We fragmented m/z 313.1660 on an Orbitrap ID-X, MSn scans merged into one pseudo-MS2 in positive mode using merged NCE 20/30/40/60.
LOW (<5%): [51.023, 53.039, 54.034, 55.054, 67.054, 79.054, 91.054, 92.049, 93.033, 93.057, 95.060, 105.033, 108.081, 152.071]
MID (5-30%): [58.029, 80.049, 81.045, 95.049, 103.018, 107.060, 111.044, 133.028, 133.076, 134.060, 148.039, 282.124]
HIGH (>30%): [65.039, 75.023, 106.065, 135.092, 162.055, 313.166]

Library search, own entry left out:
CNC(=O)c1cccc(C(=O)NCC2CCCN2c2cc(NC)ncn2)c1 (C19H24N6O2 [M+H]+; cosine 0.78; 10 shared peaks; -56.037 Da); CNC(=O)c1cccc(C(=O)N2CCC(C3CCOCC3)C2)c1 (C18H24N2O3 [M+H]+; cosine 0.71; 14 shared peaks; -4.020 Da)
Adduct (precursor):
[M+H]+
Which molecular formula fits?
C17H20N4O2
Parent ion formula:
C17H21N4O2+
2D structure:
C1CCCN(C(=O)c2cccc(C(=O)NC)c2)C1c1ccn[nH]1
